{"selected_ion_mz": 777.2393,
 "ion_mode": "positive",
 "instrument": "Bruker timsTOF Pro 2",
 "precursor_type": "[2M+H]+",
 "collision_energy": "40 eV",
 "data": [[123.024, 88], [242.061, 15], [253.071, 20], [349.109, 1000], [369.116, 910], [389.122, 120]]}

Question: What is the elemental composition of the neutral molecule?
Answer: C19H15F3N4O2
Question: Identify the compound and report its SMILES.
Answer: Cc1[nH]nc(C(F)F)c1NC(=O)c1cccc(NC(=O)c2ccc(F)cc2)c1
